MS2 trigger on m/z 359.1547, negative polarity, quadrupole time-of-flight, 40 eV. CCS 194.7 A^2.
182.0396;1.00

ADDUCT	[M-H]-
CANDIDATE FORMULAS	C18H24N4O2S (-0.1 ppm), C13H30FN2O4PS (-7.8 ppm), C21H26FO2P (-9.6 ppm); 72 CHNOPSFCl formulas within 10 ppm
FORMULA	C18H24N4O2S
SMILES	O=C(Cc1csc(N2CCNC2=O)n1)NC12CC3CC(CC(C3)C1)C2
